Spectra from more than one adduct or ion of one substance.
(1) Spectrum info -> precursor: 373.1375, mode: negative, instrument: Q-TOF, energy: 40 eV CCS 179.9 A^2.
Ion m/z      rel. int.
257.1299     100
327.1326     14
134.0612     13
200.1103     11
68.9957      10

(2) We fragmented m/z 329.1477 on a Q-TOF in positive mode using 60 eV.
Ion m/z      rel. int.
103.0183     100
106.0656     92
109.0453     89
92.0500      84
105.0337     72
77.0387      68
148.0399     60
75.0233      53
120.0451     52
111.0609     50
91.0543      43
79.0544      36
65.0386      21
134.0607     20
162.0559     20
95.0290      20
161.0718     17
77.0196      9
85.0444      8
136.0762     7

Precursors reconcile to 328.1393 from 373.1375 as [M+HCOO]-; 328.1404 from 329.1477 as [M+H]+.
Based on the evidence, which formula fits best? C16H19F3N2O2
Top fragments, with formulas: from the [M+HCOO]- precursor, 327.1326 C16H18F3N2O2-, 257.1299 C15H17N2O2-, 134.0612 C8H8NO-, 68.9957 CF3-
Propose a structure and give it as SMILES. CNC(=O)c1cccc(C(=O)NC2(C(F)(F)F)CCCCC2)c1
